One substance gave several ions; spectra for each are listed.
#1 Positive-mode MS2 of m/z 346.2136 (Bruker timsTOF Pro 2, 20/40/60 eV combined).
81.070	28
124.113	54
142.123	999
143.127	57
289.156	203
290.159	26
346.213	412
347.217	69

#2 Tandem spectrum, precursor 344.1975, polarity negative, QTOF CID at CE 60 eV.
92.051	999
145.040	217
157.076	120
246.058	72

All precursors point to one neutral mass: 345.2063 from 346.2136 as [M+H]+, 345.2048 from 344.1975 as [M-H]-.
1. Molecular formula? C19H27N3O3
2. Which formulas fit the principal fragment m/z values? from the [M-H]- precursor, 157.076 C10H9N2-, 145.040 C8H5N2O-, 92.051 C6H6N-
3. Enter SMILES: C(O)CC1CCCN(CC(=O)Nc2ccccc2C(=O)NC2CC2)C1
